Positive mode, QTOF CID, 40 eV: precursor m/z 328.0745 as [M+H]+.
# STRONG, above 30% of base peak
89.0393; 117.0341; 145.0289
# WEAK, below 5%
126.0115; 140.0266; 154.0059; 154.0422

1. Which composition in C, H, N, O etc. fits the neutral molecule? C18H14ClNO3
2. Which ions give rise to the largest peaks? 145.0289 C9H5O2+; 126.0115 C6H5ClN+; 117.0341 C8H5O+
3. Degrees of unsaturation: 12
4. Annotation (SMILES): c1ccc2c(=O)oc(C(=O)N(CC)c3ccccc3Cl)cc2c1
